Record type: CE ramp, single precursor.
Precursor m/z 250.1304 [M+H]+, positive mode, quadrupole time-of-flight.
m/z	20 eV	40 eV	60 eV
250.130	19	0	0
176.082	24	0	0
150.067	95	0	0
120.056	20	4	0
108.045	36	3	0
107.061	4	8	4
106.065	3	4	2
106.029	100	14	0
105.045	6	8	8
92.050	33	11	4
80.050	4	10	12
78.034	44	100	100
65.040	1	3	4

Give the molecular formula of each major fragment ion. 80.050 C5H6N+; 78.034 C5H4N+
Formula: C11H15N5O2
Translate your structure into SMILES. c1ccnc(-c2nnnn2CC(O)COCC)c1
